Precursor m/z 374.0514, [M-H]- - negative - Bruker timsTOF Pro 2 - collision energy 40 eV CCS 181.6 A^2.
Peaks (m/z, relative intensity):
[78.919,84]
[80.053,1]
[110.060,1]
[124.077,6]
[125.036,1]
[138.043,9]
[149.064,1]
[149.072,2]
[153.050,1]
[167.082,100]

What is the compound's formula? C17H18BrN3O2. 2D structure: CNC(=O)C1(NC(=O)c2nc3ccccc3cc2Br)CCCC1.
